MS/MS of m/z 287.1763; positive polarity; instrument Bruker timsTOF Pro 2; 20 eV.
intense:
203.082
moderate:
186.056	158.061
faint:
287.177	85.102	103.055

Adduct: [M+H]+
Formula: C17H22N2O2
Rdbe: 8
Smiles: CCC(C)(CC)NC(=O)Cc1coc(-c2ccccc2)n1
Name: N-(3-methylpentan-3-yl)-2-(2-phenyl-1,3-oxazol-4-yl)acetamide
